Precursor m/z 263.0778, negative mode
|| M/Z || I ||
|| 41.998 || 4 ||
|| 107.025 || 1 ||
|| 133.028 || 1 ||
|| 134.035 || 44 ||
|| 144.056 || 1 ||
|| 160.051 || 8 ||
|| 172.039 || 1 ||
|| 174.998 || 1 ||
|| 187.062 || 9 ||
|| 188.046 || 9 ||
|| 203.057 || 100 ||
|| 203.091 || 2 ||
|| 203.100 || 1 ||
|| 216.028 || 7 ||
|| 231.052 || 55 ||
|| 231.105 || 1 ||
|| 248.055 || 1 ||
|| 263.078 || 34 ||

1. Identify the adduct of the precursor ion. [M-H]-
2. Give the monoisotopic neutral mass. 264.0859
3. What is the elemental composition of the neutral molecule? C11H12N4O4
4. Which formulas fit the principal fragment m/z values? 231.052 C10H7N4O3-; 203.057 C9H7N4O2-; 188.046 C9H6N3O2-; 187.062 C9H7N4O-; 134.035 C6H4N3O-
5. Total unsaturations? 8
6. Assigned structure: COC(=O)C(C)NC(=O)c1ccc2[nH]c(=O)[nH]c2n1
7. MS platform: Orbitrap ID-X
8. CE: 30% (normalized)
